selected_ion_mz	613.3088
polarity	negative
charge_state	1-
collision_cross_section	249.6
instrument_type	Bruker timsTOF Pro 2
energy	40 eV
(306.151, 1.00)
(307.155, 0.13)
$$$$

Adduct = [2M-H]-
Formula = C17H22FNO3
